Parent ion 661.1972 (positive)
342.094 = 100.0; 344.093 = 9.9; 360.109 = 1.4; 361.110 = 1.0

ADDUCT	[2M+Na]+
FORMULA	C17H18FNO2S
INSTRUMENT	Bruker timsTOF Pro 2
COLLISION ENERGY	20 eV
CCS	239.9
